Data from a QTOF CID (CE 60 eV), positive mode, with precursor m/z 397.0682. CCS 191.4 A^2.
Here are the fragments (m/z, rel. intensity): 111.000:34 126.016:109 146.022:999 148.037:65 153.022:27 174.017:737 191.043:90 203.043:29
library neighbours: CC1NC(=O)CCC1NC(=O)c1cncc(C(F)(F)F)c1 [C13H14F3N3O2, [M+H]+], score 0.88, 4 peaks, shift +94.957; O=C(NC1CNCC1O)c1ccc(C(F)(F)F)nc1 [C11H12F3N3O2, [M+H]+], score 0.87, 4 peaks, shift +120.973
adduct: [M+H]+
neutral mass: 396.0601
candidate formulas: C17H12ClF3N4O2 (+2.1 ppm), C16H17Cl2F3N2O2 (-2.5 ppm), C10H22FN2O7PS2 (+4.8 ppm); 230 CHNOPSFCl formulas within 10 ppm
formula: C17H12ClF3N4O2
rdbe: 12
smiles: o1nc(-c2ccc(Cl)cc2)nc1CCNC(=O)c1cncc(C(F)(F)F)c1
